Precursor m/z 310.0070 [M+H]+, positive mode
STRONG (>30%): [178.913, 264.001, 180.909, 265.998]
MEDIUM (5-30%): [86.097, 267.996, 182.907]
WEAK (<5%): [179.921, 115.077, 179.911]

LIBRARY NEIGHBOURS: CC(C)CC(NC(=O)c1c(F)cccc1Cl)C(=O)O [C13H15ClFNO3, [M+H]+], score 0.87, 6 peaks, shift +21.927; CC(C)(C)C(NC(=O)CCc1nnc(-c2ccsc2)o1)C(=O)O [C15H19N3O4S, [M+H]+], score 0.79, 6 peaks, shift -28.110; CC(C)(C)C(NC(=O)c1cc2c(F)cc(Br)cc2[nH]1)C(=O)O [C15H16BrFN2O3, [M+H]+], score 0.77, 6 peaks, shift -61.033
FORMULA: C11H13Cl2NO3S
FRAGMENTS: 264.001 C10H12Cl2NOS+; 178.913 C5HCl2OS+; 86.097 C5H12N+
SMILES: CCCC(C)(NC(=O)c1cc(Cl)sc1Cl)C(=O)O
INSTRUMENT: Bruker timsTOF Pro 2
COLLISION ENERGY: 20 eV
CCS: 161.9
